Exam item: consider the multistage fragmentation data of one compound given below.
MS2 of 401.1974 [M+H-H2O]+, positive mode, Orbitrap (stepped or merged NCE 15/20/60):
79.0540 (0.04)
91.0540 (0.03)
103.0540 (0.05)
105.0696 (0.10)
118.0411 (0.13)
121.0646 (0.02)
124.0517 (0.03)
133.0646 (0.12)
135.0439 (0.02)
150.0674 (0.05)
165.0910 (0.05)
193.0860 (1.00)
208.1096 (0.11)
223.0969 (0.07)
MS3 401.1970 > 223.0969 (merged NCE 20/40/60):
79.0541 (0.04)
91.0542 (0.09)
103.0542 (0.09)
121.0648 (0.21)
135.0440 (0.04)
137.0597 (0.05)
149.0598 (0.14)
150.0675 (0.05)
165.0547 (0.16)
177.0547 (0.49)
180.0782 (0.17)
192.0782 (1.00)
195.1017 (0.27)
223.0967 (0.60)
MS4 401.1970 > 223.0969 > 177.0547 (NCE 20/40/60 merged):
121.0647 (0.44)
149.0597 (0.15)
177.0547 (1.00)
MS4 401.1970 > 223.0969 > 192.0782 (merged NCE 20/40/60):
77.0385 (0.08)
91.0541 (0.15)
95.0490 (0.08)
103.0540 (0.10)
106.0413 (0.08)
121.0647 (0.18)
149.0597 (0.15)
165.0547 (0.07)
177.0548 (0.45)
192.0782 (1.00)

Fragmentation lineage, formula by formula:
C23H29O6+ -(C11H14O2)-> C12H15O4+ -(C2H6O)-> C10H9O3+
C23H29O6+ -(C11H14O2)-> C12H15O4+ -(CH3O)-> C11H12O3+
Which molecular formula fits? C23H30O7. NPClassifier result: Shikimates and Phenylpropanoids > Lignans. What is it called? 2-(4-Allyl-2,6-dimethoxyphenoxy)-1-(3,4,5-trimethoxyphenyl)-1-propanol. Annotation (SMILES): C=CCc1cc(OC)c(OC(C)C(O)c2cc(OC)c(OC)c(OC)c2)c(OC)c1.
